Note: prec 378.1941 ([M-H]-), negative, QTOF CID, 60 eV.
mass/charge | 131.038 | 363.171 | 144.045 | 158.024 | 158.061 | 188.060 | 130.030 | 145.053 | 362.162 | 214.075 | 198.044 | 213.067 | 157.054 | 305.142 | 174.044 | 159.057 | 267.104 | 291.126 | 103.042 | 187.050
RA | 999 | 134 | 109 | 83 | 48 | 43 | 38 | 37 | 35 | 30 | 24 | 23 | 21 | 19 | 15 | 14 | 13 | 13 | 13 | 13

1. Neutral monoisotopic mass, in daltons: 379.2008
2. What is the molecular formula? C21H25N5O2
3. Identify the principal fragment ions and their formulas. 363.171 C20H21N5O2-, 158.061 C10H8NO-, 158.024 C9H4NO2-, 144.045 C9H6NO-, 130.030 C8H4NO-
4. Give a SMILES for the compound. COc1ccc2[nH]c(C(=O)N3CCC(c4nnc5n4CCCC5)CC3)cc2c1
